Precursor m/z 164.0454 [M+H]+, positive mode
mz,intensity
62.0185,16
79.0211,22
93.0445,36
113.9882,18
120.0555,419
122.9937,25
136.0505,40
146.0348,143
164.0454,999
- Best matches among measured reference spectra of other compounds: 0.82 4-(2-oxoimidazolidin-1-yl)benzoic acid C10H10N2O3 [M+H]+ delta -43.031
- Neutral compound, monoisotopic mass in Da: 163.0382
- Elemental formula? C7H5N3O2
- Propose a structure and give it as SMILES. O=C(O)c1ccc2cncnn12
- MS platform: Orbitrap ID-X
- Collision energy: NCE 20
